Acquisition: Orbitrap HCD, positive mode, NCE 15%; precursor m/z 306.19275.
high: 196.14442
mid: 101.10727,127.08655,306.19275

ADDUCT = [M+H]+
FORMULA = C15H23N5O2
FRAGMENTS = 196.14442 C10H18N3O+, 127.08655 C6H11N2O+, 101.10727 C5H13N2+
SMILES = Cc1ccc(OC2CCN(C(=O)N3CCN(C)CC3)C2)nn1
